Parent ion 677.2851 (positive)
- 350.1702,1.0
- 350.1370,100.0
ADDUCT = [2M+Na]+
FORMULA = C19H21NO4
FRAGMENTS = 350.1370 C19H21NNaO4+
INSTRUMENT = Bruker timsTOF Pro 2
COLLISION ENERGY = 20/40/60 eV combined
CCS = 239.4
